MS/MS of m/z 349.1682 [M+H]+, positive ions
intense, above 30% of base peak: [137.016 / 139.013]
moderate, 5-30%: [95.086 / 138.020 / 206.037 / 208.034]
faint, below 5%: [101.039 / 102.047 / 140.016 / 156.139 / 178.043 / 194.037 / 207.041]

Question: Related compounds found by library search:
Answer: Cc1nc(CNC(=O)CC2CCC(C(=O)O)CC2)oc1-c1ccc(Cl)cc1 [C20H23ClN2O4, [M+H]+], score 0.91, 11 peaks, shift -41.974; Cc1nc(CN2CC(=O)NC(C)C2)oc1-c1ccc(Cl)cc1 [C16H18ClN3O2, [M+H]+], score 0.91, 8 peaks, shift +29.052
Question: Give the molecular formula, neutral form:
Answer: C19H25ClN2O2
Question: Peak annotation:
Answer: 206.037 C11H9ClNO+, 95.086 C7H11+
Question: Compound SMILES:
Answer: Cc1nc(CN(C)C2(CO)CCC(C)C2)oc1-c1ccc(Cl)cc1
Question: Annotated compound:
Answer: [1-({[5-(4-chlorophenyl)-4-methyl-1,3-oxazol-2-yl]methyl}(methyl)amino)-3-methylcyclopentyl]methanol
Question: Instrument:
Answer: Bruker timsTOF Pro 2
Question: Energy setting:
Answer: 40 eV
Question: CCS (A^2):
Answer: 191.9
